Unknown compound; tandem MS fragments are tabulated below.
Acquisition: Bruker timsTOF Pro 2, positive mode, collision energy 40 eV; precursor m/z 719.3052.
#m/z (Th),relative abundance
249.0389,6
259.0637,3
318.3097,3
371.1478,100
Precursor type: [2M+Na]+. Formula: C20H20N4O2. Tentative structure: O=C(NC1CCN(C(=O)c2ccccc2)CC1)c1cc2cccn2cn1. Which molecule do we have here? N-(1-benzoylpiperidin-4-yl)pyrrolo[1,2-c]pyrimidine-3-carboxamide.
